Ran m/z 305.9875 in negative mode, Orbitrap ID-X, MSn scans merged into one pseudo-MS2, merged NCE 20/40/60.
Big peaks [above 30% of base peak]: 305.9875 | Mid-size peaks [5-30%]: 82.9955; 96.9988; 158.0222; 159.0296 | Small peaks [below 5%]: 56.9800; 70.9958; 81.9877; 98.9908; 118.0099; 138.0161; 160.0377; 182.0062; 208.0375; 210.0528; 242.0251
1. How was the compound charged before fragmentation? [M-H]-
2. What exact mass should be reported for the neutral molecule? 306.9949
3. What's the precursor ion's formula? C11H7F3NO2S2-
4. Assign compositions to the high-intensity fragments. 159.0296 C7H4F3N-; 158.0222 C7H3F3N-; 138.0161 C7H2F2N-
5. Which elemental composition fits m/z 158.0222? C7H3F3N-
6. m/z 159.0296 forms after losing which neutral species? C4H3O2S2
7. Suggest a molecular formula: C11H8F3NO2S2
8. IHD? 7
9. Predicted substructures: aniline nitrogen, sulfonamide, benzene ring, thiophene, trifluoromethyl
10. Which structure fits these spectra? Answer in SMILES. O=S(=O)(Nc1cccc(C(F)(F)F)c1)c1cccs1
